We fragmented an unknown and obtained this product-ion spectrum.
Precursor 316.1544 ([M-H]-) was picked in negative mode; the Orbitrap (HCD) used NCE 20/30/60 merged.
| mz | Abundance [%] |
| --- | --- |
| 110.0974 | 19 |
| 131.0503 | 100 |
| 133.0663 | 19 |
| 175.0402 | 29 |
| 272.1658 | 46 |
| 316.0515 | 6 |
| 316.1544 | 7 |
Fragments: 272.1658 C17H22NO2-; 175.0402 C10H7O3-; 131.0503 C9H7O-
Formula: C18H23NO4
Rdbe: 8
Smiles: O=C(O)C(CC(=O)N1CCC2(CCOCC2)C1)c1ccccc1
